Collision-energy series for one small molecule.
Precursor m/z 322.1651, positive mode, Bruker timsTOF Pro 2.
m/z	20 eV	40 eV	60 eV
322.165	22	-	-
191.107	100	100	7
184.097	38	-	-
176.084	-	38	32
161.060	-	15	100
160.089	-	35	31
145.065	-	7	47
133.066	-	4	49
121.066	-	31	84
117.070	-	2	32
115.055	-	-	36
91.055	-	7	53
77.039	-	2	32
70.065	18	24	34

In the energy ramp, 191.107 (C12H15O2+) starts as the base peak and 161.060 (C10H9O2+) ends as it.
What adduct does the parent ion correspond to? [M+H]+. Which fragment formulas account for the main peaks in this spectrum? 191.107 C12H15O2+, 184.097 C9H14NO3+, 176.084 C11H12O2+, 161.060 C10H9O2+, 160.089 C11H12O+, 145.065 C10H9O+, 133.066 C9H9O+, 121.066 C8H9O+. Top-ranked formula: C17H23NO5. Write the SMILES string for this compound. COc1ccc(C2CCCN2C(=O)C2COCCO2)c(OC)c1.
